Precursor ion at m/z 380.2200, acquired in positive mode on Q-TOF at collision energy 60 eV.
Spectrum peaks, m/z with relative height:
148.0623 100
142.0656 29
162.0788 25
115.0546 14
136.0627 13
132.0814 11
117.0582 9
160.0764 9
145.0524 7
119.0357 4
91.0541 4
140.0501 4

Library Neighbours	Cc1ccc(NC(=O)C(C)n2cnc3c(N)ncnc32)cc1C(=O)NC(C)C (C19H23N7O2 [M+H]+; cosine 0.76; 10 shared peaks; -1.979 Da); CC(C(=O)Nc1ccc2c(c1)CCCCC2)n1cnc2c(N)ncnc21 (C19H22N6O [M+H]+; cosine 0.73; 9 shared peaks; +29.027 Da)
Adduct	[M+H]+
Neutral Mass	379.2121
Candidate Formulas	C14H30ClF4N5 (+0.4 ppm), C20H25N7O (+1.8 ppm), C19H30ClN5O (-3.1 ppm), C19H35ClFNOS (+4.0 ppm); 43 CHNOPSFCl formulas within 10 ppm
Formula	C20H25N7O
Precursor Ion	C20H26N7O+
Fragments	162.0788 C7H8N5+, 148.0623 C6H6N5+, 142.0656 C10H8N+, 136.0627 C5H6N5+, 115.0546 C9H7+
Groups	amide, tertiary amine, benzene ring, piperidine, imidazole, pyrimidine
Smiles	CC(C(=O)Nc1cccc(CN2CCCCC2)c1)n1cnc2c(N)ncnc21
